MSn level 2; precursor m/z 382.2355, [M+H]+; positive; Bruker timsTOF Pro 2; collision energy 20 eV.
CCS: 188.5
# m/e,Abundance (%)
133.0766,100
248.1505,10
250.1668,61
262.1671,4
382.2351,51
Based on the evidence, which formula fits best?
C20H27N7O
Suggested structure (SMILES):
CNC(=O)c1nc(C)c(C)c(N2CCC(NCc3cc(C#N)n(C)c3C)C2)n1
